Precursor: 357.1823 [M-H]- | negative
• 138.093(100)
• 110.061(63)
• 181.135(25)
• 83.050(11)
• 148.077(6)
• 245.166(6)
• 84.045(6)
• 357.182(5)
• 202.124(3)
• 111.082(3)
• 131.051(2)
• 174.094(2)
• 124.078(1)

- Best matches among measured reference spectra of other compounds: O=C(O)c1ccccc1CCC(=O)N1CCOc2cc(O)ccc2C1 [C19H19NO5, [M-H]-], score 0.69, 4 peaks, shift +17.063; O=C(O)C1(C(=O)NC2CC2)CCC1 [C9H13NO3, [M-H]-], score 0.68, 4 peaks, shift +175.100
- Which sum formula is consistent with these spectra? C20H26N2O4
- Which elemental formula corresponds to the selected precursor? C20H25N2O4-
- Structural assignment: CC1(C)CN(C(=O)C2CC2)CCN1C(=O)CCc1ccc(C(=O)O)cc1
- Instrument: Bruker timsTOF Pro 2
- Which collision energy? 40 eV
- CCS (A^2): 194.3
